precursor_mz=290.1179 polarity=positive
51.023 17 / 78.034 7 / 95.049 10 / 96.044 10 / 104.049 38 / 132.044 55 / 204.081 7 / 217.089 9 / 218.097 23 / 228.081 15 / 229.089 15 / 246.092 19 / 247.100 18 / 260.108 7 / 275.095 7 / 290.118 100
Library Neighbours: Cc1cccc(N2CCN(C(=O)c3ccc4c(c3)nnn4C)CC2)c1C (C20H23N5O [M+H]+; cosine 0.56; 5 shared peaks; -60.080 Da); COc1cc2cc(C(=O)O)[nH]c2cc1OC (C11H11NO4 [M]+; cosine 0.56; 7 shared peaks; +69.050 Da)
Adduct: [M+H]+
Candidate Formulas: C19H15NO2 (+1.2 ppm), C11H16F5NO2 (+1.7 ppm), C14H18F3NS (-2.0 ppm), C7H18F2N5O3P (-3.1 ppm); 16 CHNOPSFCl formulas within 5 ppm
Formula: C19H15NO2
Neutral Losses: CH3 (a methyl radical) to 275.095, CH2O (formaldehyde) to 260.108
Smiles: COc1ccc2cc(C(=O)C=Cc3cccnc3)ccc2c1
Instrument: Orbitrap ID-X, MSn scans merged into one pseudo-MS2
Collision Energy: merged NCE 20/40/45/60
